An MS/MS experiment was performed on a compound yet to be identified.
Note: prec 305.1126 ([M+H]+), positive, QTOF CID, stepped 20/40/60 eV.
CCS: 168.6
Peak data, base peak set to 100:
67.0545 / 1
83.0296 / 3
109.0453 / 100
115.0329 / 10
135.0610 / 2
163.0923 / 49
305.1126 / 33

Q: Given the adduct [M+H]+, what is the neutral mass? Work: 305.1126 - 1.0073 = 304.1053 Da.
Neutral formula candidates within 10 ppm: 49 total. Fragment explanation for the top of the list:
C16H17FN2OS +2.5 ppm, 100%
C15H19ClF2O2 +3.8 ppm, 100%
C14H19F2O3P +4.4 ppm, 100%
Both C16H17FN2OS and C15H19ClF2O2 account for the product ions equally. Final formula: C16H17FN2OS (+2.5 ppm, RDBE 9).
Reading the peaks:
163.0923 C11H12F+, loss of C5H6N2OS
115.0329 C4H7N2S+, loss of C12H11FO
109.0453 C7H6F+, loss of C9H12N2OS; fluorobenzyl
Q: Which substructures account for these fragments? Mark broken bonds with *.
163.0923 *C1(c2ccccc2F)CCCC1
115.0329 *Nc1nc(C)cs1
Structure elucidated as Cc1csc(NC(=O)C2(c3ccccc3F)CCCC2)n1; its formula is C16H17FN2OS.
